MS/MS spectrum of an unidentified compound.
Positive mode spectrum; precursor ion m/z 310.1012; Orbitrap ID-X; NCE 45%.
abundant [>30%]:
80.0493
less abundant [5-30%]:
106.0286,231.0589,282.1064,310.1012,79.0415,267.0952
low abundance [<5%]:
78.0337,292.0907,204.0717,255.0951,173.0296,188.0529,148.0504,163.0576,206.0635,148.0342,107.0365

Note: [M+H]+ assumed; M = 310.1012 - 1.0073 = 309.0939 Da.
Formula: C17H15N3OS, +1.1 ppm, RDBE 12 (one of 24 candidates at 5 ppm).
My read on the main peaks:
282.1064 C16H16N3S+, loss of carbon monoxide (CO)
231.0589 C12H11N2OS+, loss of C5H5N
106.0286 C6H4NO+, loss of C11H12N2S
80.0493 C5H6N+, loss of C12H10N2OS
79.0415 C5H5N+, loss of C12H11N2OS
Proposed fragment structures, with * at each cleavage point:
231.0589 *C(=O)Nc1nc(-c2ccc(C)c(C)c2)cs1
106.0286 *C(=O)c1ccncc1
80.0493 *c1ccncc1
79.0415 *c1ccncc1
Final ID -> O=C(Nc1nc(-c2ccc(C)c(C)c2)cs1)c1ccncc1 | C17H15N3OS
